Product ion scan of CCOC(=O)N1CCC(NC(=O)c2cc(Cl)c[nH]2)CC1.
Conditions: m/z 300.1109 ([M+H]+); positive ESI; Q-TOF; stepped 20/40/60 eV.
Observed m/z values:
M/Z	Relative intensity	label
84.0816	0.47	C5H10N+
99.0556	0.04
99.9952	0.14	C4H3ClN+
102.0109	0.04	C4H5ClN+
112.1125	0.10	C7H14N+
127.0871	1.00	C6H11N2O+
127.9902	0.40	C5H3ClNO+
128.0711	0.44	C6H10NO2+
145.0169	0.04	C5H6ClN2O+
156.1024	0.57	C8H14NO2+
173.1290	0.43	C8H17N2O2+
254.0696	0.17	C11H13ClN3O2+
Ion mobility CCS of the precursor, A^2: 168.9
